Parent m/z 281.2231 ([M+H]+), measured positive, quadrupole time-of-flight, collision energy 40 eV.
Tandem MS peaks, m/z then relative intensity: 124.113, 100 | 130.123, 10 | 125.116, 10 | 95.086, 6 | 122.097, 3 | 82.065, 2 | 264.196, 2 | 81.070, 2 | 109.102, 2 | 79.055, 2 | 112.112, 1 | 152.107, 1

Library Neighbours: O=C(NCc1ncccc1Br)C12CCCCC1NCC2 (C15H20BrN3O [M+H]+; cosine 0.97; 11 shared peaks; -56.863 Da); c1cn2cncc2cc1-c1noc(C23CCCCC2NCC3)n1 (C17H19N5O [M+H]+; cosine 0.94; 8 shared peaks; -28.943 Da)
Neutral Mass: 280.2151
Formula: C16H28N2O2
Smiles: O=C(N1CCC(CCO)CC1)C12CCCCC1NCC2
